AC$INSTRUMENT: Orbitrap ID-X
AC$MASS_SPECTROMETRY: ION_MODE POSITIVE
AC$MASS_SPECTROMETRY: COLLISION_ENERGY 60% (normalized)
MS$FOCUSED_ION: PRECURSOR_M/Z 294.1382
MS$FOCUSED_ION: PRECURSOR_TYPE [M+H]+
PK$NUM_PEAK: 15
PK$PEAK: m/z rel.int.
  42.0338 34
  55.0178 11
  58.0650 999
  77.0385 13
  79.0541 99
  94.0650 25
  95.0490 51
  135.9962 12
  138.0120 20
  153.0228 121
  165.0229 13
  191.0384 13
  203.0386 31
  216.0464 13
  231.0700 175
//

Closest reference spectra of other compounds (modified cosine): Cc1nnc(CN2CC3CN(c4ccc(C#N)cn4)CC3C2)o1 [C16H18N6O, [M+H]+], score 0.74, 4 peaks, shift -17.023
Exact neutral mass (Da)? 293.1310
Candidate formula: C13H19N5OS
Product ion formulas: 231.0700 C11H11N4S+; 153.0228 C5H5N4S+; 58.0650 C3H8N+
Assigned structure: c1(N2CCCC(O)(CN(C)C)C2)ncnc2scnc12
